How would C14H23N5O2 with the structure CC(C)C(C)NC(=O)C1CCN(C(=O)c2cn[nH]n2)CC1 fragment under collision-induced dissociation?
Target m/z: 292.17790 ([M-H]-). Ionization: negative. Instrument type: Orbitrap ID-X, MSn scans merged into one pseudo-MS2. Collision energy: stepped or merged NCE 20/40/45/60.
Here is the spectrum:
major: 67.01865 195.14944 197.16516 205.07244 292.17696
moderate: 41.99814 95.04996 110.06087 127.08739 136.05123 163.06204
minor: 122.06084
